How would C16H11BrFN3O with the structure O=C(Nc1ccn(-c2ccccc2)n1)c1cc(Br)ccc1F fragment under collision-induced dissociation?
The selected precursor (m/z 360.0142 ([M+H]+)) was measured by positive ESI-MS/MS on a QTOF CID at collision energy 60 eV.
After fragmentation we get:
Tall, 30-100% | 89.039,116.050,142.053 [C9H6N2+],172.940 [C6H3BrF+],200.937
Medium, 5-30% | 94.022 [C6H3F+],115.042,115.054,263.085 [C16H10FN3+],342.005 [C16H10BrFN3+]
Short, 0-5% | 77.039,90.035,114.034,170.072 [C10H8N3+],236.075,262.077 [C16H9FN3+]
Ion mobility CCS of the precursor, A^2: 173.1
